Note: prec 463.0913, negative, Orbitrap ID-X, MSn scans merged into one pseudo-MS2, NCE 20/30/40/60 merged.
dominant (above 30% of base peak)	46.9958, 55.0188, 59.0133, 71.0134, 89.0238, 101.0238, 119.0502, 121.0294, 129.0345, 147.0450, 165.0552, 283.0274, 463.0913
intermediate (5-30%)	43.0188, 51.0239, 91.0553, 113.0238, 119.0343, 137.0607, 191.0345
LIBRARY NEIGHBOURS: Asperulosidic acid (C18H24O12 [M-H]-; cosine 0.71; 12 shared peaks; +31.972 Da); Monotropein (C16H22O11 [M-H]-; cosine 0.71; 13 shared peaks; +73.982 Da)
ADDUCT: [M-H]-
CANDIDATE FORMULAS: C18H24O12S (-0.6 ppm), C26H11F3N6 (-2.5 ppm), C13H18F2N10O3S2 (+2.8 ppm), C20H25Cl2F2N2O2P (-2.8 ppm); 203 CHNOPSFCl formulas within 5 ppm
FORMULA: C18H24O12S
FRAGMENTS: 147.0450 C9H7O2-, 59.0133 C2H3O2-, 46.9958 CH3S-
CLASS: Lipids and lipid-like molecules > Prenol lipids
NP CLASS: Terpenoids / Monoterpenoids
NAME: paederosidic acid
SMILES: O=C(O)C1=COC(OC2OC(CO)C(O)C(O)C2O)C2C(COC(=O)SC)=CC(O)C12
MAIN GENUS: Paederia
